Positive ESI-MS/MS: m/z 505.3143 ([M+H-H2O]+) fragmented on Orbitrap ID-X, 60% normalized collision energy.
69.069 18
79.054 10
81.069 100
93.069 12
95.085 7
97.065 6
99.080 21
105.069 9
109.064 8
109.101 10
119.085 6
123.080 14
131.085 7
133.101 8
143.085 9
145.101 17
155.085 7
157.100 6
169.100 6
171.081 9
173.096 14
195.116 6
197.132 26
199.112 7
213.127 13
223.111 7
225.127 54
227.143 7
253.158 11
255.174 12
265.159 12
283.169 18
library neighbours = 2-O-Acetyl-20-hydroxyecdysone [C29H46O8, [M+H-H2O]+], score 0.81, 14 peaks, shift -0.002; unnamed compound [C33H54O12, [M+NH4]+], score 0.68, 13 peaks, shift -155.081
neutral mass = 522.3193
formula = C29H46O8
groups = ester; ketone; alcohol; steroid-type tetracycle
smiles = CC(=O)OC1CC2C(=O)C=C3C(CCC4(C)C(C(C)(O)C(O)CCC(C)(C)O)CCC34O)C2(C)CC1O
name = 3-O-Acetyl-20-hydroxyecdysone
main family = Asteraceae
